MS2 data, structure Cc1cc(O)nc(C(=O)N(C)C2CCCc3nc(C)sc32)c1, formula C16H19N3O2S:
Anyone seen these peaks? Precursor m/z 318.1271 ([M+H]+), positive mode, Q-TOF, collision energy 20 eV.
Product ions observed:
WEAK (up to 5%) at m/z 111.0271 [C6H7S+].
MEDIUM (5 to 30%) at m/z 167.0817 [C8H11N2O2+] / 154.0498.
STRONG (over 30%) at m/z 152.0537 [C8H10NS+] / 318.1273 [C16H20N3O2S+].
CCS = 178.5
